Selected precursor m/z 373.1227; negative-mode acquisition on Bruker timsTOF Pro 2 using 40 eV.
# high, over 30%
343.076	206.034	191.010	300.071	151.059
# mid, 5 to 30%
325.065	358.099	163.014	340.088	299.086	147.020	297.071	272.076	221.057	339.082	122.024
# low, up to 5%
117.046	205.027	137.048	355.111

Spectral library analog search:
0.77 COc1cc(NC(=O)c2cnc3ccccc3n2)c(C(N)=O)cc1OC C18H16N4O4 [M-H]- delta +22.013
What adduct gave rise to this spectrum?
[M-H]-
Candidate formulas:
C19H22N2O4S (-0.1 ppm), C13H21F3N2O7 (-0.3 ppm), C12H23FN2O10 (-9.9 ppm); 114 CHNOPSFCl formulas within 10 ppm
Molecular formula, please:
C19H22N2O4S
What's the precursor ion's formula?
C19H21N2O4S-
Which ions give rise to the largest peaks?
343.076 C17H15N2O4S-, 325.065 C17H13N2O3S-, 300.071 C16H14NO3S-, 206.034 C9H6N2O4-, 151.059 C9H11S-
Give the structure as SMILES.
COc1cc(NC(=O)c2cc3c(s2)CCCCC3)c(C(N)=O)cc1OC
